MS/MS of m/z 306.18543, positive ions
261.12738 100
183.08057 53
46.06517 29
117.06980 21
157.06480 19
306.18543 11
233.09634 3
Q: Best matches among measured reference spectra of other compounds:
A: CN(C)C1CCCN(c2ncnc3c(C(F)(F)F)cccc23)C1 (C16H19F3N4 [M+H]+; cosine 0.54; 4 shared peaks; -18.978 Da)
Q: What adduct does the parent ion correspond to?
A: [M+H]+
Q: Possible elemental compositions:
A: C13H25ClFN5 (-0.3 ppm), C21H23NO (+0.6 ppm), C8H22F3N7O2 (-1.8 ppm), C11H21F2N7O (+1.9 ppm), C13H27N3O3S (+2.8 ppm); 8 CHNOPSFCl formulas within 5 ppm
Q: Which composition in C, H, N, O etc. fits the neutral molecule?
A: C21H23NO
Q: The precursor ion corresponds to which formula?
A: C21H24NO+
Q: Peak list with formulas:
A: 261.12738 C19H17O+; 183.08057 C13H11O+; 157.06480 C11H9O+; 117.06980 C9H9+; 46.06517 C2H8N+
Q: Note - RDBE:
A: 11
Q: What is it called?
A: Dapoxetine
Q: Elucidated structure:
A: CN(C)C(CCOc1cccc2ccccc12)c1ccccc1
Q: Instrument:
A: Orbitrap ID-X
Q: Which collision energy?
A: NCE 20%
